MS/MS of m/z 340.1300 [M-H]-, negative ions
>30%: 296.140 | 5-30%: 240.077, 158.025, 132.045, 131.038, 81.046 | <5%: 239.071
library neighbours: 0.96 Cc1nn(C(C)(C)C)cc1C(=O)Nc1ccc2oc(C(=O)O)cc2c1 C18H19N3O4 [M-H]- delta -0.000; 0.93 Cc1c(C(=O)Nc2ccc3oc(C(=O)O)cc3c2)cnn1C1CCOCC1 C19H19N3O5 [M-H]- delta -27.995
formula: C18H19N3O4
precursor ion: C18H18N3O4-
fragments: 296.140 C17H18N3O2-, 240.077 C13H10N3O2-, 158.025 C9H4NO2-, 132.045 C8H6NO-, 131.038 C8H5NO-, 81.046 C4H5N2-
smiles: O=C(O)c1cc2cc(NC(=O)c3cnn(C(C)(C)C)c3C)ccc2o1
name: 5-(1-tert-butyl-5-methyl-1H-pyrazole-4-amido)-1-benzofuran-2-carboxylic acid
instrument: Bruker timsTOF Pro 2
collision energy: stepped 20/40/60 eV
ccs: 208.7
